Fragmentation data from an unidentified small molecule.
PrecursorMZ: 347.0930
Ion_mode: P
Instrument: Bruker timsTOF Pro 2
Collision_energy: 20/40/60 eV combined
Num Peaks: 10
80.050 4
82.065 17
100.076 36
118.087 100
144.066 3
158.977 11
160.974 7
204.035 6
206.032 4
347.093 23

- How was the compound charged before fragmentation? [M+H]+
- Suggest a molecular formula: C15H20Cl2N2O3
- Give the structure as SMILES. CC(CNC(=O)N1CC(O)CC1CO)c1c(Cl)cccc1Cl
